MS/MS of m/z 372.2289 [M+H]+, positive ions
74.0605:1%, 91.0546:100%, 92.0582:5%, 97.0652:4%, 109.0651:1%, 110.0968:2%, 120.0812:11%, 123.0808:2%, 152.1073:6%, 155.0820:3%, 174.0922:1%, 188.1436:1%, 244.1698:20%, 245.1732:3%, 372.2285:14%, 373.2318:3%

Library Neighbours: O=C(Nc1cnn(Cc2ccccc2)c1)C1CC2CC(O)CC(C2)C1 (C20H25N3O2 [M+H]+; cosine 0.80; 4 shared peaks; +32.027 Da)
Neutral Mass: 371.2209
Candidate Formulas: C21H29N3O3 (+2.0 ppm), C15H34ClN3O5 (+7.9 ppm), C18H30F5NO (-8.4 ppm); 42 CHNOPSFCl formulas within 10 ppm
Formula: C21H29N3O3
Diagnostic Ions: 91.0546 = benzyl/tropylium
Name: (2R)-N-{9-benzyl-1-oxa-9-azaspiro[5.5]undecan-4-yl}-5-oxopyrrolidine-2-carboxamide
Smiles: O=C1CCC(C(=O)NC2CCOC3(CCN(Cc4ccccc4)CC3)C2)N1
Instrument: Bruker timsTOF Pro 2
Collision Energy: 40 eV
Ccs: 200.5
